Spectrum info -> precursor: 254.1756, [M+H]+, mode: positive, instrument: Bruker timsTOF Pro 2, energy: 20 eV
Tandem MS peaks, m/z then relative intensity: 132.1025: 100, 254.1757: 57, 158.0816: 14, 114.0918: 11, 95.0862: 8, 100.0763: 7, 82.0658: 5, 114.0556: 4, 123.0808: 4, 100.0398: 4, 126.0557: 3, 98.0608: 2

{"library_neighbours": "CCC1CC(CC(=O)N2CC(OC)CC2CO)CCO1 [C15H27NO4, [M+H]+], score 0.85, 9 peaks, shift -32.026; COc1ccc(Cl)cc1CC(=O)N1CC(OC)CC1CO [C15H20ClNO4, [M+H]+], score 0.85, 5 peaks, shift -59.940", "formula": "C14H23NO3", "precursor_ion": "C14H24NO3+", "fragments": "158.0816 C7H12NO3+; 132.1025 C6H14NO2+; 114.0918 C6H12NO+; 100.0763 C5H10NO+; 95.0862 C7H11+", "smiles": "COC1CC(CO)N(C(=O)CC2=CCCCC2)C1"}
